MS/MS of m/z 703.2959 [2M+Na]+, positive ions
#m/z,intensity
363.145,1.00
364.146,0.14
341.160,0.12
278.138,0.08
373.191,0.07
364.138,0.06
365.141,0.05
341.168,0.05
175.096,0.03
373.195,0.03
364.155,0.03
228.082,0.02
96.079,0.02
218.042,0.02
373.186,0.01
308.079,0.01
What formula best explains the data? C18H20N4O3
Top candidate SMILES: CCc1nnc2n1CCN(C(=O)C1(C)Cc3ccccc3C(=O)O1)C2
Any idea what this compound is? 3-{3-ethyl-5H,6H,7H,8H-[1,2,4]triazolo[4,3-a]pyrazine-7-carbonyl}-3-methyl-3,4-dihydro-1H-2-benzopyran-1-one
Instrument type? Bruker timsTOF Pro 2
Which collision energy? stepped 20/40/60 eV
